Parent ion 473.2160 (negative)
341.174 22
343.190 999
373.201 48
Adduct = [M-H]-
Formula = C26H34O8
Fragments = 373.201 C22H29O5-, 343.190 C21H27O4-
Smiles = CC1CC2C(C(O)CC3(C)C2CCC3(O)C(=O)COC(=O)CCC(=O)O)C2(C)C=CC(=O)C=C12
Name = Methylprednisolone hemisuccinate
Instrument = Orbitrap ID-X
Collision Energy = 15% (normalized)
